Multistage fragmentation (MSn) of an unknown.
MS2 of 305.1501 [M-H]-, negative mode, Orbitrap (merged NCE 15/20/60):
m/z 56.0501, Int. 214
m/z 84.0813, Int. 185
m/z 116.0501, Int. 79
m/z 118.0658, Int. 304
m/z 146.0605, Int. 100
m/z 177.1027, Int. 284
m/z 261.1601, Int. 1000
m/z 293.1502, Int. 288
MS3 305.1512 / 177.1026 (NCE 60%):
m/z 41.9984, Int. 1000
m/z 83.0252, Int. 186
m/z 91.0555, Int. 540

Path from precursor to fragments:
C16H21N2O4-, minus C6H8O3 gives C10H13N2O-
Q: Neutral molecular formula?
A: C16H22N2O4
Q: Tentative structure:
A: Cc1cccc(C(NC(=O)N(C)C2CCOCC2)C(=O)O)c1
